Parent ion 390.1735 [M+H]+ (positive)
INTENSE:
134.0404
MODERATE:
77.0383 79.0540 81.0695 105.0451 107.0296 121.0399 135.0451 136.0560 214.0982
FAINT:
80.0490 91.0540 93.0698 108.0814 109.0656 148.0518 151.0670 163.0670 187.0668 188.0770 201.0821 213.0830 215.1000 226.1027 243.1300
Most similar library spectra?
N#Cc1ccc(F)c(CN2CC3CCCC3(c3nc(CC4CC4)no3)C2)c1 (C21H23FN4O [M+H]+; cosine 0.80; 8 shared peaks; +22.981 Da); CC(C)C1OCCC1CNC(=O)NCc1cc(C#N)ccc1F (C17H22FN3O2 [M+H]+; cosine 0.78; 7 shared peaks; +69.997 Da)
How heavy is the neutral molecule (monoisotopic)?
389.1652
Formula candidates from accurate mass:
C22H20FN5O (+2.7 ppm), C11H28FN7O3S2 (-4.3 ppm), C14H32NO7PS (+6.5 ppm); 87 CHNOPSFCl formulas within 10 ppm
Molecular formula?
C22H20FN5O
Q: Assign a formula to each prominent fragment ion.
214.0982 C12H12N3O+, 136.0560 C8H7FN+, 134.0404 C8H5FN+, 107.0296 C7H4F+, 105.0451 C6H5N2+, 81.0695 C6H9+, 79.0540 C6H7+, 77.0383 C6H5+
Are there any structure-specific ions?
91.0540 = benzyl/tropylium; 77.0383 = phenyl
In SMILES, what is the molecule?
c1(C#N)ccc(F)cc1CN1CC2CCCC2(c2nc(-c3cccnc3)no2)C1
Instrument:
Bruker timsTOF Pro 2
CE:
60 eV
CCS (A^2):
191.1
